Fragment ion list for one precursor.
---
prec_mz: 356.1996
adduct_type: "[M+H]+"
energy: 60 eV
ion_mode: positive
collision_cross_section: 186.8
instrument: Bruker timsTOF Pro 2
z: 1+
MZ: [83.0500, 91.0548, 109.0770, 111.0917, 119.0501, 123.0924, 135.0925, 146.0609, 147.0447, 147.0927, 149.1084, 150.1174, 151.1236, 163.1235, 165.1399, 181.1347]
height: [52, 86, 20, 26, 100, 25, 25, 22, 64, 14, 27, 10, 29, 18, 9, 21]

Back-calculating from [M+H]+, 356.1996 - 1.0073 yields a neutral mass of 355.1923 Da.
Note: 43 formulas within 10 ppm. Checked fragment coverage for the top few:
C17H29N3O3S -1.8 ppm, 100%
C15H23F2N7O -2.5 ppm, 100%
C20H25N3O3 +7.7 ppm, 100%
Coverage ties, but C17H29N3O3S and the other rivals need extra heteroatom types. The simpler C20H25N3O3 is right (+7.7 ppm; RDBE 10).
Fragment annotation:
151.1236 C9H15N2+, loss of C11H11NO3
149.1084 C9H13N2+, loss of C11H13NO3
147.0447 C9H7O2+, loss of C11H19N3O
135.0925 C8H11N2+, loss of C12H15NO3
123.0924 C7H11N2+, loss of C13H15NO3
119.0501 C8H7O+, loss of C12H19N3O2
111.0917 C6H11N2+, loss of C14H15NO3
91.0548 C7H7+, loss of C13H19N3O3; benzyl/tropylium
83.0500 C5H7O+, loss of C15H19N3O2
Substructure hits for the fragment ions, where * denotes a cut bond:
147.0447 *C(=O)c1ccc2c(c1)COC2
123.0924 *C(*)c1c(C)nn(C)c1C
119.0501 *c1ccc2c(c1)COC2
111.0917 *c1c(C)nn(C)c1C
Compound: c1c(C(=O)NCC2CCOC2c2c(C)nn(C)c2C)ccc2c1COC2; Formula: C20H25N3O3
